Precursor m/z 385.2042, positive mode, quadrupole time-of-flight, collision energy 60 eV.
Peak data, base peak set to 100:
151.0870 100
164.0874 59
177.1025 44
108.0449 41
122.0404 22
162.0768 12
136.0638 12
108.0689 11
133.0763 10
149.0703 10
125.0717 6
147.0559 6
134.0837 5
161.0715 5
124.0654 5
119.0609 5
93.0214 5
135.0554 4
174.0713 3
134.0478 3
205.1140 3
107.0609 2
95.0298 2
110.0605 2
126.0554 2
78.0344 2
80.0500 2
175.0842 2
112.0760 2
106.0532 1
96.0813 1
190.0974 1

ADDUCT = [M+H]+
FORMULA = C21H25FN4O2
SMILES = COc1ccnc(N2CCN(C3CCCN(c4ccccc4F)C3=O)CC2)c1
